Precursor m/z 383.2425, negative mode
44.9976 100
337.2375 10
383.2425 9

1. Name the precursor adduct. [M+HCOO]-
2. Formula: C20H34O4
3. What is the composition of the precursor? C21H35O6-
4. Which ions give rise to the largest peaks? 337.2375 C20H33O4-
5. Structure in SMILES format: C12(C)CCCC(C)(C)C1C(=O)C=C(C)C2CCC(C)(O)C(O)CO
6. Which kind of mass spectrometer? Orbitrap ID-X
7. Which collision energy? 20% (normalized)
